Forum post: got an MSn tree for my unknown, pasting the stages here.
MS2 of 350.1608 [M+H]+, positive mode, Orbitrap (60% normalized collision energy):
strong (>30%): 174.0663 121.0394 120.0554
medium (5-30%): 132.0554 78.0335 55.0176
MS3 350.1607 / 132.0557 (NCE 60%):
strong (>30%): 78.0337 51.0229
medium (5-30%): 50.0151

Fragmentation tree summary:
C19H20N5O2+, minus C12H14N2O2 gives C7H6N3+
Formula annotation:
C19H19N5O2
Structure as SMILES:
Cc1ccc(NC(=O)N2CC(c3nc(-c4cccnc4)no3)C2)cc1C
